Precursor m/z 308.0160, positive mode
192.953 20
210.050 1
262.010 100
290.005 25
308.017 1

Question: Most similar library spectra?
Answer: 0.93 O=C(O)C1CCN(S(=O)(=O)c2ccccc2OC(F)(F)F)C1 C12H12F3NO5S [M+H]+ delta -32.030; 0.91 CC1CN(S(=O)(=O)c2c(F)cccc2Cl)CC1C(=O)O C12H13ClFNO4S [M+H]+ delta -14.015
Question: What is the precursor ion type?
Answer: [M+H]+
Question: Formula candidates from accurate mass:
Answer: C11H11ClFNO4S (+1.9 ppm), C8H13F3NO2PS2 (+3.2 ppm), C7H10ClN7OS2 (+3.4 ppm), C7H11ClFNO9 (-6.2 ppm), C8H15ClFNO4S2 (-9.1 ppm); 71 CHNOPSFCl formulas within 10 ppm
Question: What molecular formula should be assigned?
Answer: C11H11ClFNO4S
Question: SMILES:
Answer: O=C(O)C1CCN(S(=O)(=O)c2cccc(Cl)c2F)C1
Question: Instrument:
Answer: Bruker timsTOF Pro 2
Question: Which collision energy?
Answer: 20 eV
Question: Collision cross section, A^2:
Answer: 156.8
